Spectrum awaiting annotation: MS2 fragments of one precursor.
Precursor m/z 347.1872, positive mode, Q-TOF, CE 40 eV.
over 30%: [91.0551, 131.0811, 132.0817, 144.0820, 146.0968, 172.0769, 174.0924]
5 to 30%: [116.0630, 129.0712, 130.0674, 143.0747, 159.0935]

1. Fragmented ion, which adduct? [M+H]+
2. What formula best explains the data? C21H22N4O
3. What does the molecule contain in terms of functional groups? amide; benzene ring
4. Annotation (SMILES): Cc1cccc(-n2nnc(C(=O)N3CCc4ccccc4C3C)c2C)c1
